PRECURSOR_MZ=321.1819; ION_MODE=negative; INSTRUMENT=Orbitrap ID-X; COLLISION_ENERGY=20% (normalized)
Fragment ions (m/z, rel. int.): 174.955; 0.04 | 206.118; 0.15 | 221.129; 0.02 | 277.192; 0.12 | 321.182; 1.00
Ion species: [M-H]-
Exact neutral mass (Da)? 322.1893
Assign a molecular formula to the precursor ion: C17H25N2O4-
What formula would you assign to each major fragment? 277.192 C16H25N2O2-, 206.118 C12H16NO2-
Propose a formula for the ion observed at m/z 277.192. C16H25N2O2-
What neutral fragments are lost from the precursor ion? CO2 (carbon dioxide) to 277.192
Predicted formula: C17H26N2O4
Rings/DBs: 6
Which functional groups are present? carboxylic acid; lactam; piperazine; pyrrolidine
Elucidated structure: CC1C(=O)N2C(CC3CCCCC32)C(=O)N1C(CCC)C(=O)O
Which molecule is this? Perindoprilat Lactam A
